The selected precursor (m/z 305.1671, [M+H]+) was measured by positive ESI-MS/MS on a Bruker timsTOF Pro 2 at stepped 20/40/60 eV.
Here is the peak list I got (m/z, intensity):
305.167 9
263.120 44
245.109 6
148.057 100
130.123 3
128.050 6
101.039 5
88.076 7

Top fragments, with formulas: 263.120 C14H16FN2O2+; 245.109 C14H14FN2O+; 148.057 C9H7FN+; 130.123 C7H16NO+; 128.050 C9H6N+; 101.039 C8H5+; 88.076 C4H10NO+
The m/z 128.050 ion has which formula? C9H6N+
Give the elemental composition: C17H21FN2O2
List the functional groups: amide; benzene ring; indole; aryl fluoride
Which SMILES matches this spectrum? CC(C)OC1CC(NC(=O)Cc2c[nH]c3cc(F)ccc23)C1
Identify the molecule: 2-(6-fluoro-1H-indol-3-yl)-N-[(1s,3s)-3-(propan-2-yloxy)cyclobutyl]acetamide
